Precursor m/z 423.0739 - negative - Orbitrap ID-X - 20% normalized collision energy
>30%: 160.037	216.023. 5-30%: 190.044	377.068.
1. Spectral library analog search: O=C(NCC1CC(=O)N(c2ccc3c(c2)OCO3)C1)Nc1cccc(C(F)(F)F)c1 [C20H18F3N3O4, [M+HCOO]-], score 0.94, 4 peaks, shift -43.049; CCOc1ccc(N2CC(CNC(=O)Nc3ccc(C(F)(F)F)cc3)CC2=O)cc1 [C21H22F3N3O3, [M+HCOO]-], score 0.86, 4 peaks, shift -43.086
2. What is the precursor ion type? [M+HCOO]-
3. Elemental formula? C17H13F3N4OS
4. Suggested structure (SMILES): s1ccc(-c2nccnc2CNC(=O)Nc2ccc(C(F)(F)F)cc2)c1
